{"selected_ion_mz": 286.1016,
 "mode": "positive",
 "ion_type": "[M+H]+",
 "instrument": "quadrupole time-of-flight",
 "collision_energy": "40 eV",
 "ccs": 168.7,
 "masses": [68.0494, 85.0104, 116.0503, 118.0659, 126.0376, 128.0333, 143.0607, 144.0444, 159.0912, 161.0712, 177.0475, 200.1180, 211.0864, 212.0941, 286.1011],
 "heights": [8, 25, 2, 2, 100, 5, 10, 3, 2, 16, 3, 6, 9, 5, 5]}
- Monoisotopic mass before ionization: 285.0936
- Give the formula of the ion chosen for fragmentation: C15H16N3OS+
- Interpreted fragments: 161.0712 C9H9N2O+, 143.0607 C9H7N2+, 126.0376 C6H8NS+
- State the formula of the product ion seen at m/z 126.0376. C6H8NS+
- Which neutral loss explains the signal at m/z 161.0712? C6H7NS
- Formula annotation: C15H15N3OS
- Double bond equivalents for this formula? 10
- What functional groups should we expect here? benzene ring, thiazole, pyrimidine
- Structure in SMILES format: Cc1nc(C)c(Cn2cnc3c(C)cccc3c2=O)s1
